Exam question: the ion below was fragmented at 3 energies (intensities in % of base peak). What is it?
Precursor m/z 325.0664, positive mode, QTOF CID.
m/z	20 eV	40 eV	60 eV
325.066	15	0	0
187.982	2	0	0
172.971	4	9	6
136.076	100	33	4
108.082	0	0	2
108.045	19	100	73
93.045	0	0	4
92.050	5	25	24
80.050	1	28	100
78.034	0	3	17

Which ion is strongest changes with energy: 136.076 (C8H10NO+) at the low end, 80.050 (C5H6N+) at the high end.
Q: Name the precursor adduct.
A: [M+H]+
Q: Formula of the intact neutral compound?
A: C13H17BrN4O
Q: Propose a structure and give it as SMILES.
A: CCOc1ncccc1CNCc1nn(C)cc1Br
